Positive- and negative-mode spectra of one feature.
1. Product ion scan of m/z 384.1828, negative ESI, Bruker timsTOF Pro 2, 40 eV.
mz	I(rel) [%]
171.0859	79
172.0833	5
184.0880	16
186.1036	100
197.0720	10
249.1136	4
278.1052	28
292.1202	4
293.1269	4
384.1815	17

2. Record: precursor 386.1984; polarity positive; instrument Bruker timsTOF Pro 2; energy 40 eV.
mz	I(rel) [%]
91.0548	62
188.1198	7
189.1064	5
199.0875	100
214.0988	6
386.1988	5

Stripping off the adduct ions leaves 385.1901 from 384.1828 as [M-H]-; 385.1911 from 386.1984 as [M+H]+.
{"formula": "C23H23N5O", "fragments": "from the [M-H]- precursor, 292.1202 C16H14N5O-; 278.1052 C15H12N5O-; 197.0720 C12H9N2O-; 186.1036 C11H12N3-; 184.0880 C11H10N3-", "smiles": "c1(NC(=O)c2cnn(Cc3ccccc3)c2C)cc(-c2ccccc2C)nn1C", "name": "1-benzyl-5-methyl-N-[1-methyl-3-(2-methylphenyl)-1H-pyrazol-5-yl]-1H-pyrazole-4-carboxamide"}
